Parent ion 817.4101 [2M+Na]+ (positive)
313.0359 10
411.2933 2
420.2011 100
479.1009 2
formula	C21H27N5O3
smiles	C1COCc2cc(CNC(=O)N3CCC(C4CC4)C3c3n[nH]c(=O)n3C)ccc21
instrument	Bruker timsTOF Pro 2
collision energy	60 eV
ccs	268.2
